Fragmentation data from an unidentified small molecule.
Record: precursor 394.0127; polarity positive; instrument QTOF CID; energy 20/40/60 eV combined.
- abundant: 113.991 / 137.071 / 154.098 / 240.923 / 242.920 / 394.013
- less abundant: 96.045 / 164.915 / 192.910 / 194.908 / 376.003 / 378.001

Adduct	[M+H]+
Precursor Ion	C12H12BrF3N5O2+
Formula	C12H11BrF3N5O2
Groups	amide, pyrazole, trifluoromethyl, aryl bromide
Smiles	Cc1noc(CC2(NC(=O)c3n[nH]c(C(F)(F)F)c3Br)CC2)n1
